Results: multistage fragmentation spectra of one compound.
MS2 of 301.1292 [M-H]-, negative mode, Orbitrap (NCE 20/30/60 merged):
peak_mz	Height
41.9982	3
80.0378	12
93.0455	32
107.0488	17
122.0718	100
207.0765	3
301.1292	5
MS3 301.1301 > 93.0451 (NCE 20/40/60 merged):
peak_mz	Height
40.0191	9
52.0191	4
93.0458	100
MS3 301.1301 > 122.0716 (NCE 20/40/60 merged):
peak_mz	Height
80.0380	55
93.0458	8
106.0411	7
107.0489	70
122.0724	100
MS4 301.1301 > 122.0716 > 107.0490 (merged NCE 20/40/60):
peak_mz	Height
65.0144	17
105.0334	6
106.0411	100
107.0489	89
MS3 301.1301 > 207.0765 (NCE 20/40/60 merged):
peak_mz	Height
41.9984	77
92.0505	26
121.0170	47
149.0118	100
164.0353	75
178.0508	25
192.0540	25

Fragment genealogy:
C15H17N4O3- -(C10H12N2O3)-> C5H5N2-
C15H17N4O3- -(C9H9NO3)-> C6H8N3- -(CH3)-> C5H5N3-
C15H17N4O3- -(C5H6N2)-> C10H11N2O3-
Suggest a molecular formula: C15H18N4O3
Which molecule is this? N-(3,4-DIMETHOXYPHENYL)-1H,4H,5H,6H,7H-IMIDAZO[4,5-C]PYRIDINE-5-CARBOXAMIDE
SMILES: c12[nH]cnc1CCN(C(=O)Nc1ccc(OC)c(OC)c1)C2
